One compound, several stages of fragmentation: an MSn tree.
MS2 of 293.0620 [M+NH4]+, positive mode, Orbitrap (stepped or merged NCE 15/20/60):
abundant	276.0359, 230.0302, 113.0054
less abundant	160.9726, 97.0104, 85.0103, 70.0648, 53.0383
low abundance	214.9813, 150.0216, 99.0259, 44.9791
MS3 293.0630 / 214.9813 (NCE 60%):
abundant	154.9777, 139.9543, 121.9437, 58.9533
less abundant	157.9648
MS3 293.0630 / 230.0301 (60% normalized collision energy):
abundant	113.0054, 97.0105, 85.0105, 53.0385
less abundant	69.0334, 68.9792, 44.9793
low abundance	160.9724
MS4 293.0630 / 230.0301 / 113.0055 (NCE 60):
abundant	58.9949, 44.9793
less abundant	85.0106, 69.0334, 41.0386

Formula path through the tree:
C10H17N2O4S2+, minus CH5NO2 gives C9H12NO2S2+
formula	C10H13NO4S2
smiles	Cc1ccc(S(=O)(=O)N2CCCC2C(=O)O)s1
